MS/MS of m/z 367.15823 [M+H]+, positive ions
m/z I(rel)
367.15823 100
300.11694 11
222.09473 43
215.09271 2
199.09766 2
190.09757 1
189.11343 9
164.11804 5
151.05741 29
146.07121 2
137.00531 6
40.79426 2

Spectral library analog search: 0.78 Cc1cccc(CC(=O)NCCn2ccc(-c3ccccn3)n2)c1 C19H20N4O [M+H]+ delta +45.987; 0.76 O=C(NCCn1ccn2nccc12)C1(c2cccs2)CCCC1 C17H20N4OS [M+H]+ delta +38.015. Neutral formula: C20H22N4OS. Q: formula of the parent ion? C20H23N4OS+. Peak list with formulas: 222.09473 C12H16NOS+; 189.11343 C10H13N4+; 151.05741 C9H11S+; 137.00531 C7H5OS+. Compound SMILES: O=C(NCCn1cc(-c2cccnc2)cn1)C1(c2cccs2)CCCC1. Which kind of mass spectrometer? Orbitrap ID-X. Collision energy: NCE 20.
